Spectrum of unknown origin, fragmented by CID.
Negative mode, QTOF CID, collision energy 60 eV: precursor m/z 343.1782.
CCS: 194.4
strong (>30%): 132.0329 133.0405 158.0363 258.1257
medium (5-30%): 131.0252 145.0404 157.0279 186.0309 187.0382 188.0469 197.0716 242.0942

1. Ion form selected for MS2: [M-H]-
2. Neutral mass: 344.1848
3. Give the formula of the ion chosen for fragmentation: C18H23N4O3-
4. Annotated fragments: 158.0363 C8H4N3O-; 133.0405 C7H5N2O-; 132.0329 C7H4N2O-
5. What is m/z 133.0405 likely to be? C7H5N2O-
6. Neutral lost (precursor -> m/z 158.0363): C10H19NO2
7. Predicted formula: C18H24N4O3
8. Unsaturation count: 9
9. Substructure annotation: amide; lactam; benzene ring; imidazole
10. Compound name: N-(4,4-diethyl-2-oxopyrrolidin-3-yl)-2-ethoxy-1H-1,3-benzodiazole-5-carboxamide
11. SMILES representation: CCOc1nc2cc(C(=O)NC3C(=O)NCC3(CC)CC)ccc2[nH]1
